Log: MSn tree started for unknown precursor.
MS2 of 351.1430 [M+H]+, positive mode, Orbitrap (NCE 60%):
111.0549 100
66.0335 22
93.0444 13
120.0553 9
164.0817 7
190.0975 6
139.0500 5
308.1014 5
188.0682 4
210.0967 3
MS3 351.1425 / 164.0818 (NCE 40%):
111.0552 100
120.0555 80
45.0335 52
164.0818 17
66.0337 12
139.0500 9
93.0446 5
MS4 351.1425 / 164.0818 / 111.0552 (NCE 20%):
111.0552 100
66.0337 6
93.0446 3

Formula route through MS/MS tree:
C17H18F3N4O+, minus C9H8F3N gives C8H10N3O+, minus C3H3N gives C5H7N2O+
Empirical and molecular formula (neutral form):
C17H17F3N4O
Inferred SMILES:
Cc1cncc(C(=O)N2CCN(c3cccc(C(F)(F)F)c3)CC2)n1
